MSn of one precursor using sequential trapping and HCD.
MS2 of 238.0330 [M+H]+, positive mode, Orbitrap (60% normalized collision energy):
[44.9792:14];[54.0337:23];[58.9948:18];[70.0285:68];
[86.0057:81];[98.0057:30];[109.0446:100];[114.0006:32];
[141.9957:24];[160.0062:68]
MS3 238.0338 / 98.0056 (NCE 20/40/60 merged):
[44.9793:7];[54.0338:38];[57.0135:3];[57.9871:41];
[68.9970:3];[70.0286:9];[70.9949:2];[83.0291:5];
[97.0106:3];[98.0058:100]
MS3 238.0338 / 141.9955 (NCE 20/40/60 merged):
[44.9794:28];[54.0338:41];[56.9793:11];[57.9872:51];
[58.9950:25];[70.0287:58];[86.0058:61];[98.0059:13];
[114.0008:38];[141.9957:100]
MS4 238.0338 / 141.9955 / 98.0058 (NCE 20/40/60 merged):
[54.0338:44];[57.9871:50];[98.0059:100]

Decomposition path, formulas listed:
C11H9FNO2S+, minus C7H5FO2 gives C4H4NS+
C11H9FNO2S+, minus C6H5F gives C5H4NO2S+, minus CO2 gives C4H4NS+
Chemical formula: C11H8FNO2S
Suggested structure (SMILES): c1nc(Cc2ccccc2F)sc1C(=O)O
